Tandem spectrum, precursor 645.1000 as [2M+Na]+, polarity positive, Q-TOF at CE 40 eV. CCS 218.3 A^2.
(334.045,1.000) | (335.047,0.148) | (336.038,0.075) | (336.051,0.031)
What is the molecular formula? C10H12F3N3O3S
